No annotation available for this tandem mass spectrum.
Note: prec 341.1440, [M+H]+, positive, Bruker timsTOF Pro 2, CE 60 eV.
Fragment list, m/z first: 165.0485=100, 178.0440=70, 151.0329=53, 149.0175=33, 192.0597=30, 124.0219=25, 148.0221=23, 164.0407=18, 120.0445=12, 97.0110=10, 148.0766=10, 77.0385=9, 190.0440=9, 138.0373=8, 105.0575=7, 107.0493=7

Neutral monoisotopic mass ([M+H]+): 341.1440 - 1.0073 = 340.1367 Da
Of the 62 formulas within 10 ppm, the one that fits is C18H20N4OS (+2.8 ppm, RDBE 11).
Observed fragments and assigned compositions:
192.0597 C9H10N3S+, loss of C9H11NO
178.0440 C8H8N3S+, loss of C10H13NO
151.0329 C7H7N2S+, loss of C11H14N2O
149.0175 C7H5N2S+, loss of C11H16N2O
120.0445 C7H6NO+, loss of C11H15N3S
Candidate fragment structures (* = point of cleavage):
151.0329 *c1ncnc2c(C)csc12
149.0175 *c1ncnc2c(C)csc12
120.0445 *N(*)c1cccc(OC)c1
Structure: COc1cccc(N2CCN(c3ncnc4c(C)csc34)CC2)c1 (C18H20N4OS).
